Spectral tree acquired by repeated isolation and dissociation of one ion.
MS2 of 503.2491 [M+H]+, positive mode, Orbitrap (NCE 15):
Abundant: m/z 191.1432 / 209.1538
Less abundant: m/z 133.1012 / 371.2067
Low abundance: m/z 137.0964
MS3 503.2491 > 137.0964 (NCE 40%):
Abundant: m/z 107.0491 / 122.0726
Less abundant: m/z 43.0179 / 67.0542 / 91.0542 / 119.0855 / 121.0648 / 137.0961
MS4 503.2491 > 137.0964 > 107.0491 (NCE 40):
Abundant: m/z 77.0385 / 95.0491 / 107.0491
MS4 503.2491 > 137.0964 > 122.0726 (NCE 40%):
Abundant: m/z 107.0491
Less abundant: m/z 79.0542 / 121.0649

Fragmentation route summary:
C24H39O11+ -(C15H26O10)-> C9H13O+ -(C2H6)-> C7H7O+
C24H39O11+ -(C15H26O10)-> C9H13O+ -(CH3)-> C8H10O+
1. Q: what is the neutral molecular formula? C24H38O11
2. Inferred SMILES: CC1=CC(=O)CC(C)(C)C1C=CC(C)OC1OC(COC2OCC(O)C(O)C2O)C(O)C(O)C1O
3. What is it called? Eriojaposide A
4. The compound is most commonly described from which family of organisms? Rosaceae
